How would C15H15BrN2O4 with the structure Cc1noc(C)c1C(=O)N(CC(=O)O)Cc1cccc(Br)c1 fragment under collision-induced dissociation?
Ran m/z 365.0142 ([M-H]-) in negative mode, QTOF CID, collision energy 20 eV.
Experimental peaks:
365.0132	100
321.0241	88
306.0000	7
304.9922	6
291.9977	2
290.9895	15
264.0031	20
223.9713	18
168.9656	7
165.0666	8
151.0516	5
138.0564	3
123.0572	5
96.0450	3
78.9186	30
